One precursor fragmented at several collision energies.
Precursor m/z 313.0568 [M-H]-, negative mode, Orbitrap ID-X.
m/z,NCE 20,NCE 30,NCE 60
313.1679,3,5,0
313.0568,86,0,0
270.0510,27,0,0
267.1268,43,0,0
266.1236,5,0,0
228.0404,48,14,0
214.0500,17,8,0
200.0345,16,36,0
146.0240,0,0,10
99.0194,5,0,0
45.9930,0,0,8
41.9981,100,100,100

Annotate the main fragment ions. 270.0510 C13H8N3O4-; 228.0404 C11H6N3O3-; 200.0345 C11H6NO3-; 41.9981 CNO-. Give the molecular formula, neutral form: C14H10N4O5. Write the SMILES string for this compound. O=C1CN(N=Cc2ccc(-c3ccc([N+](=O)[O-])cc3)o2)C(=O)N1. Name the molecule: dantrolene.
